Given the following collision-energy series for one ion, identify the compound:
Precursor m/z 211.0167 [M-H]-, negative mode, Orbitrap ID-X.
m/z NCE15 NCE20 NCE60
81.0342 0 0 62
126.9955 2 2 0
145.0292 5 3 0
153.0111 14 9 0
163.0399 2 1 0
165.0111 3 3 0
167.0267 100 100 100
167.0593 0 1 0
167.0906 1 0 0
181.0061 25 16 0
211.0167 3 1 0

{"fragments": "181.0061 C9H6ClO2-; 167.0267 C9H8ClO-; 153.0111 C8H6ClO-", "formula": "C10H9ClO3", "smiles": "c1c(Cl)ccc2c1C(C(=O)O)CCO2"}
